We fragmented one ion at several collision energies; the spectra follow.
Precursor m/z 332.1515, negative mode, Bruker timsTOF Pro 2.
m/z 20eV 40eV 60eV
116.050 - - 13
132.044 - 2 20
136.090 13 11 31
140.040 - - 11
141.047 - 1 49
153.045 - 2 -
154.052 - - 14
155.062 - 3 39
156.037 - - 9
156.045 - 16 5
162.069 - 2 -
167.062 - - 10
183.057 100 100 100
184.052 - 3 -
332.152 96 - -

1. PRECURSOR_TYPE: [M-H]-
2. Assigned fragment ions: 183.057 C11H7N2O-, 167.062 C11H7N2-, 156.045 C10H6NO-, 155.062 C10H7N2-, 141.047 C9H5N2-, 140.040 C9H4N2-, 136.090 C7H10N3-, 116.050 C8H6N-
3. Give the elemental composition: C19H19N5O
4. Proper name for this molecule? 2-oxo-1'-(2,5,6-trimethylpyrimidin-4-yl)-1,2-dihydrospiro[indole-3,3'-pyrrolidine]-4'-carbonitrile
5. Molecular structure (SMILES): c1cccc2c1NC(=O)C21CN(c2nc(C)nc(C)c2C)CC1C#N
